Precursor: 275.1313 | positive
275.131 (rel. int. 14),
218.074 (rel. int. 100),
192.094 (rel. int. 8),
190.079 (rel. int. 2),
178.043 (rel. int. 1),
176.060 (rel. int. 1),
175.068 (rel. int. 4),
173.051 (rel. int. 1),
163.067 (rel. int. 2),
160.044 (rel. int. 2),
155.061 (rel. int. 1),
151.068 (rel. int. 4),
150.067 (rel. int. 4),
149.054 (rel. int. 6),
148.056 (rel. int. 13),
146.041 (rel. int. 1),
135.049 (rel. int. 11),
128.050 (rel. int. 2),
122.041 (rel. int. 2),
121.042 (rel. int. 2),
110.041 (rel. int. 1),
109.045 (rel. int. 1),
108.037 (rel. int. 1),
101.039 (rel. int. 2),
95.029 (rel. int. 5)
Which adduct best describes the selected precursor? [M+H]+
Candidate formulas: C14H15FN4O (+3.8 ppm), C14H18N4S (-4.4 ppm), C11H19FN4OS (-8.5 ppm); 20 CHNOPSFCl formulas within 10 ppm
Q: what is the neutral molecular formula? C14H15FN4O
Molecular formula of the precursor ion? C14H16FN4O+
Substructures: urea, benzene ring, pyrazole, aryl fluoride
Any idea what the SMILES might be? Cc1cc(NC(=O)NC2CC2)nn1-c1cccc(F)c1
Record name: 3-cyclopropyl-1-[1-(3-fluorophenyl)-5-methyl-1H-pyrazol-3-yl]urea
Instrument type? Bruker timsTOF Pro 2
Collision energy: 20/40/60 eV combined
Collision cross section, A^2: 164.7
